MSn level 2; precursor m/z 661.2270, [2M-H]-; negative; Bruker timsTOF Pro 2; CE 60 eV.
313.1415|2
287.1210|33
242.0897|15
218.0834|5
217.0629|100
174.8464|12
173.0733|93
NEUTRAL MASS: 331.1168
FORMULA: C16H17N3O5
FRAGMENTS: 173.0733 C10H9N2O-
SMILES: Cc1cccc2c(=O)n(CC(=O)N3CCOCC3C(=O)O)cnc12
NAME: 4-[2-(8-methyl-4-oxo-3,4-dihydroquinazolin-3-yl)acetyl]morpholine-3-carboxylic acid
